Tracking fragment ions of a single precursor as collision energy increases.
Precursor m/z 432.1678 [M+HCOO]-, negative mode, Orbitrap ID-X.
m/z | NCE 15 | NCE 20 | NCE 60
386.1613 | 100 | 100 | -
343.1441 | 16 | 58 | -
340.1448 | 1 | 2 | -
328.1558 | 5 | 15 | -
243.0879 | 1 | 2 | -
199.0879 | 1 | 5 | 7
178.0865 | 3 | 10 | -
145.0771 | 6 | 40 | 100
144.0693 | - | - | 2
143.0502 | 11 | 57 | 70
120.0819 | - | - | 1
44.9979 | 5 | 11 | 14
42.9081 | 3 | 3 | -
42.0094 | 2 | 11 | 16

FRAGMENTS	386.1613 C22H20N5O2-, 143.0502 C10H7O-
FORMULA	C22H21N5O2
SMILES	C(=O)(COc1ccc2ccccc2c1)NCc1nnnn1-c1ccc(C)c(C)c1
